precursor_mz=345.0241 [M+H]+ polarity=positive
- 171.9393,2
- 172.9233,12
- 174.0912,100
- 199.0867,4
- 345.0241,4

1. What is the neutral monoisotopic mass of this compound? 344.0160
2. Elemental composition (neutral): C16H13BrN2O2
3. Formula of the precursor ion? C16H14BrN2O2+
4. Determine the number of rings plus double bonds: 11
5. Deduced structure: Cc1ccc2nc(C)cc(NC(=O)c3ccc(Br)o3)c2c1
6. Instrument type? Orbitrap ID-X
7. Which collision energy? NCE 45%
